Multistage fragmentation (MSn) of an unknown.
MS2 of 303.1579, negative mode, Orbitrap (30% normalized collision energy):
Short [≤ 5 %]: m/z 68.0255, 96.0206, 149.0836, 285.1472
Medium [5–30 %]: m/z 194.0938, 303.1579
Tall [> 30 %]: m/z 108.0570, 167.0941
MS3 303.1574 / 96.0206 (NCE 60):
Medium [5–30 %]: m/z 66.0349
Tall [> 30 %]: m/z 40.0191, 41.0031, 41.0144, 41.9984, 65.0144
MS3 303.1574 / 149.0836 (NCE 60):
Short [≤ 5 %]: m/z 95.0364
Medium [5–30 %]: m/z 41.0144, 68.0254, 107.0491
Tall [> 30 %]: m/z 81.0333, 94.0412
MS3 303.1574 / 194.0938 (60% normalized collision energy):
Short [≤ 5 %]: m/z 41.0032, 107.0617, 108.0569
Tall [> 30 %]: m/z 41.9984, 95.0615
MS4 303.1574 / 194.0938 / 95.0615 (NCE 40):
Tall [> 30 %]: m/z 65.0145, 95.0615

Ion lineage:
C14H19N6O2-, minus C11H17N3O gives C3H2N3O-
C14H19N6O2-, minus C7H10N2O2 gives C7H9N4-
C14H19N6O2-, minus C5H7N3 gives C9H12N3O2-, minus C4H5NO2 gives C5H7N2-
- What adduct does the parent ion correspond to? [M-H]-
- Formula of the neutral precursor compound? C14H20N6O2
- Compound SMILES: Cc1cc(C)n(CC(=O)NCC2CCC(c3ncn[nH]3)O2)n1
